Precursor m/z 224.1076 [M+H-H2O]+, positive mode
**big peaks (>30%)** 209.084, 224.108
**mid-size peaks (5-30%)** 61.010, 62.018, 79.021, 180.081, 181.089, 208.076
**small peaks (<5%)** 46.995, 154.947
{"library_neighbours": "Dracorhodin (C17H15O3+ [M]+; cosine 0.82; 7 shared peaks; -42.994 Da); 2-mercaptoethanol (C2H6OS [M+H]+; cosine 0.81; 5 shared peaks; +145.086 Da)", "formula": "C15H15NO2", "rdbe": "9", "smiles": "Cc1cccc(Nc2ccccc2C(=O)O)c1C", "name": "mefenamic acid", "instrument": "Orbitrap ID-X", "collision_energy": "NCE 20/60 merged"}
